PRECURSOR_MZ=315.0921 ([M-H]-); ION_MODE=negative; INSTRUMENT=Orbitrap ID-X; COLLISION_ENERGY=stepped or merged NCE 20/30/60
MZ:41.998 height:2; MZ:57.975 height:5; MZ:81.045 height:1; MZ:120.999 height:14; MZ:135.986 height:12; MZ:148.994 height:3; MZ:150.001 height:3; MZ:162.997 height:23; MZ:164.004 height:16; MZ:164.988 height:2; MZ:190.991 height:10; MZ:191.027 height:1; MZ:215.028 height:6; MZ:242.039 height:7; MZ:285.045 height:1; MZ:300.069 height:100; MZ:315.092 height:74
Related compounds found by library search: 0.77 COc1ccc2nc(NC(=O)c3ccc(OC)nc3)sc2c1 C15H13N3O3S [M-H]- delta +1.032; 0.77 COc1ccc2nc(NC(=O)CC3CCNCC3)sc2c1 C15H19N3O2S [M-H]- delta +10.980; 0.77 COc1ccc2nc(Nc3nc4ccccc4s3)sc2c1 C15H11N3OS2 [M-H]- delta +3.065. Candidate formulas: C15H16N4O2S (-0.1 ppm), C14H18ClFN2O3 (+1.2 ppm), C12H22F2O3S2 (+4.9 ppm); 29 CHNOPSFCl formulas within 5 ppm. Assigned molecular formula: C15H16N4O2S. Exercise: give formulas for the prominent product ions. 300.069 C14H12N4O2S-; 242.039 C12H8N3OS-; 190.991 C8H3N2O2S-; 164.004 C7H4N2OS-; 162.997 C7H3N2OS-; 120.999 C6H3NS-. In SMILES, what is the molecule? CCn1nc(C)cc1C(=O)Nc1nc2ccc(OC)cc2s1.
